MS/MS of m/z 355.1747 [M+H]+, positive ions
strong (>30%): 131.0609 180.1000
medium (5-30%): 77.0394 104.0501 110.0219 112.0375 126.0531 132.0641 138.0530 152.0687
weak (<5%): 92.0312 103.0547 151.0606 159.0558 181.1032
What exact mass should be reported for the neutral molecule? 354.1667. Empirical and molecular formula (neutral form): C17H21F3N4O. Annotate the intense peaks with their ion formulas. 180.1000 C8H13F3N+; 159.0558 C9H7N2O+; 152.0687 C6H9F3N+; 138.0530 C5H7F3N+; 131.0609 C8H7N2+; 126.0531 C4H7F3N+; 112.0375 C3H5F3N+; 110.0219 C3H3F3N+. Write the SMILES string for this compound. O=C(Cc1n[nH]c2ccccc12)NCC1CCN(CC(F)(F)F)CC1. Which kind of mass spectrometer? Bruker timsTOF Pro 2. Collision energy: 60 eV. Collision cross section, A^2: 181.0.
